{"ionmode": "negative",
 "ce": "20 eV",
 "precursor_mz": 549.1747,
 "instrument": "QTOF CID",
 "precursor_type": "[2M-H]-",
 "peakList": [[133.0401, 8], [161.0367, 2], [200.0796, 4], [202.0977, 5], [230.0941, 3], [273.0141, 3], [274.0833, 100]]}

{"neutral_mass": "275.0906", "fragments": "274.0833 C13H12N3O4-, 230.0941 C12H12N3O2-, 202.0977 C11H12N3O-, 133.0401 C7H5N2O-", "formula": "C13H13N3O4", "smiles": "Cc1nc(C(=O)N2CCOCC2C(=O)O)ccc1C#N"}
